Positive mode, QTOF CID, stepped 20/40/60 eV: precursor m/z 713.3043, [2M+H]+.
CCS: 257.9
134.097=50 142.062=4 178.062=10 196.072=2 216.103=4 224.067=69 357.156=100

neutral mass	356.1485
formula	C18H20N4O4
fragments	357.156 C18H21N4O4+, 224.067 C9H10N3O4+, 216.103 C13H14NO2+, 178.062 C8H8N3O2+, 142.062 C5H8N3O2+, 134.097 C9H12N+
smiles	n1(CC(=O)O)ccc(NC(=O)C2CC(=O)N(c3ccc(CC)cc3)C2)n1
name	2-{3-[1-(4-ethylphenyl)-5-oxopyrrolidine-3-amido]-1H-pyrazol-1-yl}acetic acid
